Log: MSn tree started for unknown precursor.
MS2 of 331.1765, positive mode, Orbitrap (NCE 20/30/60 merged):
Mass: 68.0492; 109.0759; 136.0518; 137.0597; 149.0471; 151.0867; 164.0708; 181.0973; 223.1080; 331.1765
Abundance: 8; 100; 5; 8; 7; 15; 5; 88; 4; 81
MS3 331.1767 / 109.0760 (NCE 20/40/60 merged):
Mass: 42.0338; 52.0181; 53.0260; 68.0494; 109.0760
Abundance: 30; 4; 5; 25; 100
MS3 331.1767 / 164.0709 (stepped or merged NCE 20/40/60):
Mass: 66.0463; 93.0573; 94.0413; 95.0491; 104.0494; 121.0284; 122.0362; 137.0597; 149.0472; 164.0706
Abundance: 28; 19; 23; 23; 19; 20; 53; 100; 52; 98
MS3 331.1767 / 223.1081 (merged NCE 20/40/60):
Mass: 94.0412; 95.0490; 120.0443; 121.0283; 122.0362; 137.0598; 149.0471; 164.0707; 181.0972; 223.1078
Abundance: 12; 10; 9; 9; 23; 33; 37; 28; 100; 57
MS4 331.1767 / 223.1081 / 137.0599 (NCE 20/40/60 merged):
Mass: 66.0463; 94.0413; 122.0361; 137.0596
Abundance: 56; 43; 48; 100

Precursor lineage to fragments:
C17H23N4O3+, minus C11H14N2O3 gives C6H9N2+
C17H23N4O3+, minus C8H13N3O gives C9H10NO2+
C17H23N4O3+, minus C6H8N2 gives C11H15N2O3+, minus C3H6N2O gives C8H9O2+
{"adduct": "[M+H]+", "formula": "C17H22N4O3", "smiles": "COc1cccc(C=NNC(=O)CCc2c(C)n[nH]c2C)c1OC"}
